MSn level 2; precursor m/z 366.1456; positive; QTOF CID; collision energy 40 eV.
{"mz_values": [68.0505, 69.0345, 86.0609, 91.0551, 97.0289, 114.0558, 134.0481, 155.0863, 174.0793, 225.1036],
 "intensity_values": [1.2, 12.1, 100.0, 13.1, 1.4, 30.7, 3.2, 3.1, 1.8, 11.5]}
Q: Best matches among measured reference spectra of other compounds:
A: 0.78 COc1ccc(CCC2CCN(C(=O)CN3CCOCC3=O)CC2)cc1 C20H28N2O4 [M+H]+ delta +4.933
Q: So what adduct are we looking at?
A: [M+H]+
Q: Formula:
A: C20H19N3O4
Q: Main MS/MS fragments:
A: 225.1036 C14H13N2O+, 114.0558 C5H8NO2+, 91.0551 C7H7+, 86.0609 C4H8NO+, 69.0345 C4H5O+
Q: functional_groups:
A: amide, benzene ring
Q: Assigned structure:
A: NC(=O)C1CCC(c2nc(-c3ccc(OCc4ccccc4)cc3)no2)O1
Q: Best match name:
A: rac-(2R,5S)-5-{3-[4-(benzyloxy)phenyl]-1,2,4-oxadiazol-5-yl}oxolane-2-carboxamide
